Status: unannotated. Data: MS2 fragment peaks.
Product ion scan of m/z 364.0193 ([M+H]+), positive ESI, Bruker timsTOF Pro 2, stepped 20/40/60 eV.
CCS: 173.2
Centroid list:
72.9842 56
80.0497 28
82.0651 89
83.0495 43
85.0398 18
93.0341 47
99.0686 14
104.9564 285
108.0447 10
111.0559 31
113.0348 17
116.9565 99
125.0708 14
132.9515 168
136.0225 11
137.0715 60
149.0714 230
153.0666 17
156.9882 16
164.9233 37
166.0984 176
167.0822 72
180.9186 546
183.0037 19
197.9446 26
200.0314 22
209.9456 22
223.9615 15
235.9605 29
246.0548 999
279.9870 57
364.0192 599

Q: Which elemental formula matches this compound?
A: C12H14ClN3O4S2
Q: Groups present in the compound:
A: sulfonamide, thiophene, aryl chloride
Q: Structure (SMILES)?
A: Cc1noc(C2CCC(CNS(=O)(=O)c3ccc(Cl)s3)O2)n1
